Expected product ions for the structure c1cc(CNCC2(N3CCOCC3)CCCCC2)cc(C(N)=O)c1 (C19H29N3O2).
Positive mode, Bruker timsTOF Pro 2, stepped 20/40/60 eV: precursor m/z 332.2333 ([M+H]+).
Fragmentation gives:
|ProductMz|I|label|
|---|---|---|
|77.0392|5|C6H5+|
|79.0547|7|C6H7+|
|88.0763|5|C4H10NO+|
|95.0860|7|C7H11+|
|100.0762|5|C5H10NO+|
|106.0656|17|C7H8N+|
|116.0500|2|C8H6N+|
|134.0604|100|C8H8NO+|
|151.0871|6|C8H11N2O+|
|182.1543|37|C11H20NO+|
|245.1656|81|C15H21N2O+|
|332.2335|16|C19H30N3O2+|
